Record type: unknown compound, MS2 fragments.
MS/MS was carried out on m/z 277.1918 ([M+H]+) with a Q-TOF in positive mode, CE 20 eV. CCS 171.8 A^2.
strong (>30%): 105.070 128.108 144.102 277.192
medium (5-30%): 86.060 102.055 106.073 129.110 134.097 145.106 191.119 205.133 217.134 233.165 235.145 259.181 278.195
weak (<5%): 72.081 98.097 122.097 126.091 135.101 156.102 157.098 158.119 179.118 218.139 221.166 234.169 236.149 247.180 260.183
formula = C16H24N2O2
groups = amide, tertiary amine, benzene ring
smiles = Cc1cccc(CNC(=O)CN(C(C)C)C2COC2)c1
